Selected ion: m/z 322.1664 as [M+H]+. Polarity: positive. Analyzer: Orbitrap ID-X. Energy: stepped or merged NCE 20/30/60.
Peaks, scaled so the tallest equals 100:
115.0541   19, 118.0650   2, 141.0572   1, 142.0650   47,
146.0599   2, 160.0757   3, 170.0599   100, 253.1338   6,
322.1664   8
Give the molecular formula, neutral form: C18H19N5O. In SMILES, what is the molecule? O=C(c1ccc(-n2cccc2)cc1)N1CCCC1Cn1nccn1.
